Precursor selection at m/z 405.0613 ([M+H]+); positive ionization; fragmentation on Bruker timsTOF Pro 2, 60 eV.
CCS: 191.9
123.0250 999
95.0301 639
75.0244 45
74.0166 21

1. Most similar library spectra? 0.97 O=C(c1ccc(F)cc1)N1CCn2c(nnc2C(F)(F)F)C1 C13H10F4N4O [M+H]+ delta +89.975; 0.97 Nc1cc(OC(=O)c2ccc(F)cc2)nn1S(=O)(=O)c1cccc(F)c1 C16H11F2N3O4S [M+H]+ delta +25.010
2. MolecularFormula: C19H18BrFN2O2
3. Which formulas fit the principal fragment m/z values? 123.0250 C7H4FO+; 95.0301 C6H4F+
4. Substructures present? amide; benzene ring; piperidine; aryl fluoride; aryl bromide
5. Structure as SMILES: O=C(Nc1ccc(Br)cc1)C1CCN(C(=O)c2ccc(F)cc2)CC1
